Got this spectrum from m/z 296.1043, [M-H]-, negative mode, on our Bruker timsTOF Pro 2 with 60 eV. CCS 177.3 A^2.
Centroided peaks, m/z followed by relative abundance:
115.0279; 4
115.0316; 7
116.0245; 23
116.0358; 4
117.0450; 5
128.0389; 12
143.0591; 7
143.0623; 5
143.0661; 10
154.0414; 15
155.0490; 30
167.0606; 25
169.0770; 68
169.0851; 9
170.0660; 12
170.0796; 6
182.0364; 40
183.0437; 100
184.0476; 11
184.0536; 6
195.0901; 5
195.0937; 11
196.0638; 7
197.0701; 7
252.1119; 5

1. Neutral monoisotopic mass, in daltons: 297.1113
2. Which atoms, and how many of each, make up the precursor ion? C16H14N3O3-
3. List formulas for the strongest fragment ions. 196.0638 C12H8N2O-, 184.0536 C10H6N3O-, 182.0364 C10H4N3O-, 169.0770 C11H9N2-, 167.0606 C11H7N2-, 154.0414 C9H4N3-, 116.0245 C6H2N3-
4. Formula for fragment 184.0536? C10H6N3O-
5. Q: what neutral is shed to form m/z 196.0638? C4H6NO2
6. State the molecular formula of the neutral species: C16H15N3O3
7. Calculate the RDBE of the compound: 11
8. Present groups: carboxylic acid; pyridine; furan; pyrazole
9. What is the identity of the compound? 1-cyclopentyl-6-(furan-2-yl)-1H-pyrazolo[3,4-b]pyridine-4-carboxylic acid
10. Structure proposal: O=C(O)c1cc(-c2ccco2)nc2c1cnn2C1CCCC1
